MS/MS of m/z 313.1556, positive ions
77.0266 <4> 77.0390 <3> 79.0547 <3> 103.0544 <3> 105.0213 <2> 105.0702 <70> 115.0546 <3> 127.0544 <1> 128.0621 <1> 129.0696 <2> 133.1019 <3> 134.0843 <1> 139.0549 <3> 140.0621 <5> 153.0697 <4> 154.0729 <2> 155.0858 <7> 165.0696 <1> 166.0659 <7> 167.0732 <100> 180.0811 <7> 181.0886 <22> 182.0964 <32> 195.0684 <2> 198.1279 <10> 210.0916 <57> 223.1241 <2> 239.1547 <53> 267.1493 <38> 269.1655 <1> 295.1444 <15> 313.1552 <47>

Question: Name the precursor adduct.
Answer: [M+H]+
Question: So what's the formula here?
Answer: C18H20N2O3
Question: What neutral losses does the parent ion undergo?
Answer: CH2O2 (formic acid (or H2O + CO)) to 267.1493
Question: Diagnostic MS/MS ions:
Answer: 77.0390 = phenyl
Question: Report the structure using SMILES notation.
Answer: Cc1ccccc1CC(C)N(C)C(=O)c1ccnc(C(=O)O)c1
Question: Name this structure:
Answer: 4-{methyl[1-(2-methylphenyl)propan-2-yl]carbamoyl}pyridine-2-carboxylic acid
Question: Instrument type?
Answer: Bruker timsTOF Pro 2
Question: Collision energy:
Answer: stepped 20/40/60 eV
Question: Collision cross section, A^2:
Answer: 173.1
